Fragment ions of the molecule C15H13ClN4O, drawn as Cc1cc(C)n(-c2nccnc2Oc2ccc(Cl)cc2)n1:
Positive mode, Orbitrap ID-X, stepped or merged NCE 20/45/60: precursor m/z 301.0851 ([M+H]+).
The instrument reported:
#1 80.0494 = 3 C5H6N+
#2 95.0603 = 3 C5H7N2+
#3 117.0573 = 4
#4 125.0709 = 3
#5 132.0557 = 3
#6 133.0635 = 3
#7 136.0869 = 8
#8 140.0262 = 2
#9 142.0525 = 3 C9H6N2+
#10 150.0105 = 2
#11 173.0823 = 3 C9H9N4+
#12 232.0640 = 4
#13 238.1213 = 3 C14H14N4+
#14 260.0587 = 4
#15 273.0903 = 2 C14H14ClN4+
#16 301.0852 = 100 C15H14ClN4O+
